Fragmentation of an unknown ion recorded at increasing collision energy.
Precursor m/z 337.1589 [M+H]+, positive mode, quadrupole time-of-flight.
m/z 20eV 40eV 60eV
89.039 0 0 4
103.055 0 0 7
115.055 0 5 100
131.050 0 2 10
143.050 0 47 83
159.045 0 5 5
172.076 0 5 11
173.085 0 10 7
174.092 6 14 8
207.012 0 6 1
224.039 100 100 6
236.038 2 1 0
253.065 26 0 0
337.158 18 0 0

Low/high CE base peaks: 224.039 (C10H10NO3S+) / 115.055 (C9H7+).
FORMULA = C17H24N2O3S
SMILES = CC1(C)CN(C(=O)c2cc3c(c(S(N)(=O)=O)c2)CCC3)C1(C)C
